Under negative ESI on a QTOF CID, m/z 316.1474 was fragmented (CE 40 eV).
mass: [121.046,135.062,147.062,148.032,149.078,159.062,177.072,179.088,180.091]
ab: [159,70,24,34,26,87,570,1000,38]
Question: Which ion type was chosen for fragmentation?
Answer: [M-H]-
Question: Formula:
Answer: C17H20FN3O2
Question: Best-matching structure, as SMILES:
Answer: CCn1cc(NC(=O)C2(c3cccc(F)c3)CCOCC2)cn1
Question: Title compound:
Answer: N-(1-ethyl-1H-pyrazol-4-yl)-4-(3-fluorophenyl)oxane-4-carboxamide
